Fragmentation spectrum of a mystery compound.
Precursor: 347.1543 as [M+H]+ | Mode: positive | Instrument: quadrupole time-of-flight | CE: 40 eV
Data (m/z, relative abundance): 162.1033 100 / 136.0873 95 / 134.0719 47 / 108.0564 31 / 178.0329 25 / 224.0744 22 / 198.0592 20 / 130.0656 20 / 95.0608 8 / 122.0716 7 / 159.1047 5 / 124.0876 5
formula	C17H22N4O2S
smiles	CCS(=O)(=O)c1ccccc1N1CCCN(c2cccnn2)CC1
